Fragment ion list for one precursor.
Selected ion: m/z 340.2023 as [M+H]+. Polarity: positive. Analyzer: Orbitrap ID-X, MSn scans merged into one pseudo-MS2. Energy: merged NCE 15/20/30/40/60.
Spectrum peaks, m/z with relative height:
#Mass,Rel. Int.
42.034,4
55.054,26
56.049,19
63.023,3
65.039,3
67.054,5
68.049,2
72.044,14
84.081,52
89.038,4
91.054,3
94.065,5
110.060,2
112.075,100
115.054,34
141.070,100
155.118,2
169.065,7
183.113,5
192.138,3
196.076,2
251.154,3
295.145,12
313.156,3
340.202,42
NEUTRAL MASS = 339.1947
PRECURSOR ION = C20H26N3O2+
DIAGNOSTIC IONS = 84.081 = tetrahydropyridinium (piperidine type)
FORMULA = C20H25N3O2
RDBE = 10
SMILES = C1(C(=O)NCc2cccc3ccccc23)CCN(C(=O)N(C)C)CC1
